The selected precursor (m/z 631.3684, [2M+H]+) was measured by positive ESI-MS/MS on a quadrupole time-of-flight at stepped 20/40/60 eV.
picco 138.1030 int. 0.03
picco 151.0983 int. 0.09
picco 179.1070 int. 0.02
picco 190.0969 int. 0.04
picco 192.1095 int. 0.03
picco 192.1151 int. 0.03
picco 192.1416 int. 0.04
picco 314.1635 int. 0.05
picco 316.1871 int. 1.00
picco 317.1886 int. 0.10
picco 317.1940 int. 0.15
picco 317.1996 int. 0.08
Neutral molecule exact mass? 315.1808
Write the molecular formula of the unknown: C15H21N7O
Assign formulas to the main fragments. 316.1871 C15H22N7O+; 190.0969 C10H12N3O+; 151.0983 C7H11N4+
Identify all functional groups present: amide, tertiary amine, pyrazole
Proposed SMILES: Cc1nnc2n1CC(C(=O)Nc1cc(C3CC3)n(C)n1)N(C)C2
